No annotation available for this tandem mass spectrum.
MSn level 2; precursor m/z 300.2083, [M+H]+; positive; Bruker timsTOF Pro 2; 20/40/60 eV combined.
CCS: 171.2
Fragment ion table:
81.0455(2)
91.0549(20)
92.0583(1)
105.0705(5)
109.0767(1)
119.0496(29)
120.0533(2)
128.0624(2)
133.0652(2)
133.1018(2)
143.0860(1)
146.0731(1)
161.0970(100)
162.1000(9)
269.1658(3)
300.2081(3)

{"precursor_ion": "C18H26N3O+", "diagnostic_ions": "91.0549 = benzyl/tropylium", "formula": "C18H25N3O", "rdbe": "8", "groups": "tertiary amine, benzene ring, pyrazole", "smiles": "CCn1nccc1CN(C)Cc1cccc2c1OC(C)(C)C2"}
